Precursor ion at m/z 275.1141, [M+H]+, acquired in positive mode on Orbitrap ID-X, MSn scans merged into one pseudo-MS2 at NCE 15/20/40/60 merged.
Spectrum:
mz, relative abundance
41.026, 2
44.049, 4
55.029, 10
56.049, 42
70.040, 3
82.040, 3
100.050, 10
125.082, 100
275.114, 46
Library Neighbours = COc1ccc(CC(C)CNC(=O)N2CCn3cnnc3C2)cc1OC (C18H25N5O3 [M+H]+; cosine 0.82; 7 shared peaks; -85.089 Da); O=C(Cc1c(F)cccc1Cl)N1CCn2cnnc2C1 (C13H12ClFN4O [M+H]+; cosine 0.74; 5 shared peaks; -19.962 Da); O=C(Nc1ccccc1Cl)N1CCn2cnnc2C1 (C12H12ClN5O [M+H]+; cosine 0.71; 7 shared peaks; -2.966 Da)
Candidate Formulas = C13H14N4O3 (+0.9 ppm), C8H17F3N4OS (-2.5 ppm), C13H22O2S2 (+2.6 ppm), C10H18ClF3N2O (+3.1 ppm), C9H18F3N2O2P (+3.7 ppm); 12 CHNOPSFCl formulas within 5 ppm
Formula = C13H14N4O3
Fragments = 125.082 C5H9N4+; 82.040 C3H4N3+; 56.049 C3H6N+; 44.049 C2H6N+
Groups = amide, phenol, methoxy, benzene ring
Smiles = COc1ccc(O)c(C(=O)N2CCn3cnnc3C2)c1
